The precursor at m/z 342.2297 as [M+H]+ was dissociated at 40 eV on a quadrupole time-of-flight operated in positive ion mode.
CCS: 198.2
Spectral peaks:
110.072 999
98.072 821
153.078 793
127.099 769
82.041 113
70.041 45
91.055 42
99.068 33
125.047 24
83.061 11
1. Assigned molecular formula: C19H27N5O
2. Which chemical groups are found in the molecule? urea; benzene ring
3. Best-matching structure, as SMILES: CCn1cnnc1CNC(=O)NCC1CCC(c2ccccc2)CC1
